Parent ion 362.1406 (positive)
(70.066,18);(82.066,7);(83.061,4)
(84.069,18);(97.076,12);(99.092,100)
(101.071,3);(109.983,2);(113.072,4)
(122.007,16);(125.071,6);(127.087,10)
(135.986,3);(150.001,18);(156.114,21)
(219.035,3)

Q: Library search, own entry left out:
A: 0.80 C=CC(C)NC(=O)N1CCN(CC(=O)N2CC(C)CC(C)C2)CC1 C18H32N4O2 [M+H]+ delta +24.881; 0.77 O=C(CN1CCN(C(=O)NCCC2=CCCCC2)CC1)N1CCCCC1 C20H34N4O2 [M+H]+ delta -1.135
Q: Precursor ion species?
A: [M+H]+
Q: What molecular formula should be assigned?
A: C15H19N7O2S
Q: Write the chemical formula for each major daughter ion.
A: 156.114 C7H14N3O+; 99.092 C5H11N2+; 97.076 C5H9N2+; 84.069 C4H8N2+; 70.066 C4H8N+
Q: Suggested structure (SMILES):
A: CNC(=O)N1CCN(Cc2nnc3n(C)c(=O)c4sccc4n23)CC1
Q: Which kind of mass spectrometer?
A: Bruker timsTOF Pro 2
Q: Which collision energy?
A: 60 eV
Q: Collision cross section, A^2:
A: 181.1
